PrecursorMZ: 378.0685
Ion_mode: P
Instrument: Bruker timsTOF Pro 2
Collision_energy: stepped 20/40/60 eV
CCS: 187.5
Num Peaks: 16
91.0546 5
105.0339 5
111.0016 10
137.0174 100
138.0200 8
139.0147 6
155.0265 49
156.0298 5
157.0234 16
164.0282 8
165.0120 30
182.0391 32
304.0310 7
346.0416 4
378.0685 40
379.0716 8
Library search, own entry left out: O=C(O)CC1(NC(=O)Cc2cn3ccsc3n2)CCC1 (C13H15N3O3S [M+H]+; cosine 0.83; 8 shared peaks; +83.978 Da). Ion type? [M+H]+. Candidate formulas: C10H18F2N3O6PS (-2.6 ppm), C17H16ClN3O3S (+3.0 ppm), C14H20ClN3O3S2 (-5.9 ppm), C18H17ClNO4P (+7.6 ppm), C9H15ClF3N7O2S (-9.6 ppm); 156 CHNOPSFCl formulas within 10 ppm. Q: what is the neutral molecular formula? C17H16ClN3O3S. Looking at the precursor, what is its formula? C17H17ClN3O3S+. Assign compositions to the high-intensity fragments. 182.0391 C7H8N3OS+, 165.0120 C7H5N2OS+, 164.0282 C7H6N3S+, 155.0265 C8H8ClO+, 137.0174 C6H5N2S+. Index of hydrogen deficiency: 11. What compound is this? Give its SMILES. COC(=O)CC(NC(=O)Cc1cn2ccsc2n1)c1ccccc1Cl.
